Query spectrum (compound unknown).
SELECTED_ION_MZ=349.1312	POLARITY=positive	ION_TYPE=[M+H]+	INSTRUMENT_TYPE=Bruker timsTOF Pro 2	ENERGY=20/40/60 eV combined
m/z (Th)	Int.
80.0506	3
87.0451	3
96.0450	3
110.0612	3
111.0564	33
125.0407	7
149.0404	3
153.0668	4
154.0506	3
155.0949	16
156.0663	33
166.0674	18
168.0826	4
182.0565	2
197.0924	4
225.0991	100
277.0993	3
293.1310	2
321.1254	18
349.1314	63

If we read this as [M+H]+, the neutral should be 349.1312 - 1.0073 = 348.1239 Da.
Taking C16H17FN4O4 from the 88 candidates at 10 ppm (+1.6 ppm error, RDBE 10).
With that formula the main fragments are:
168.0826 C9H11FNO+, loss of C7H7N3O3
166.0674 C9H9FNO+, loss of C7H9N3O3
125.0407 C7H6FO+, loss of C9H12N4O3
Annotation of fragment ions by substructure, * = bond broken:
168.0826 *N1CCOc2c(F)cccc2C1
166.0674 *N1CCOc2c(F)cccc2C1
The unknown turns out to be (3S,4R)-4-[4-(9-fluoro-2,3,4,5-tetrahydro-1,4-benzoxazepine-4-carbonyl)-1H-1,2,3-triazol-1-yl]oxolan-3-ol; its formula is C16H17FN4O4 and its SMILES is O=C(c1cn(C2COCC2O)nn1)N1CCOc2c(F)cccc2C1.
